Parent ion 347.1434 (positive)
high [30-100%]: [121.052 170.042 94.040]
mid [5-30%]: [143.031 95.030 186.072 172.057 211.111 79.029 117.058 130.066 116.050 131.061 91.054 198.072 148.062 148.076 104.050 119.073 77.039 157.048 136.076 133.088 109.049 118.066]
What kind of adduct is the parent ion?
[M+H]+
What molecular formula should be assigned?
C16H16F2N6O
Precursor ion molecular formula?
C16H17F2N6O+
Canonical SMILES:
c1(OC(F)F)cccc(N2CCN(c3ccc4nncn4n3)CC2)c1
Instrument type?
Bruker timsTOF Pro 2
Collision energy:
60 eV
CCS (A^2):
181.1
